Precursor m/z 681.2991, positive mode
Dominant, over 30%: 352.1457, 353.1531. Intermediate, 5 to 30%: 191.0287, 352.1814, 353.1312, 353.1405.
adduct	[2M+Na]+
formula	C18H23N3OS
instrument	Bruker timsTOF Pro 2
collision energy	60 eV
ccs	261.0
